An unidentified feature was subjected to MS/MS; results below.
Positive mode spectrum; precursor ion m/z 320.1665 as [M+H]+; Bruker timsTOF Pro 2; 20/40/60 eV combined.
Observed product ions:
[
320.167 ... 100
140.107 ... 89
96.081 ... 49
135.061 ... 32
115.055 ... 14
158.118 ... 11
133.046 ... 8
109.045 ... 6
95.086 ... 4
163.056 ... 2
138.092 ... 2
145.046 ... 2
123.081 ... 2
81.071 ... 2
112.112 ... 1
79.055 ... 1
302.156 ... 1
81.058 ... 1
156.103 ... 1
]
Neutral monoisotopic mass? 319.1584. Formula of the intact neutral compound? C18H22FNO3. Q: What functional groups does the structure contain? carboxylic acid; amide; benzene ring; piperidine; aryl fluoride. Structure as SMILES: O=C(O)CCC1CCCN(C(=O)CC=Cc2ccc(F)cc2)C1.
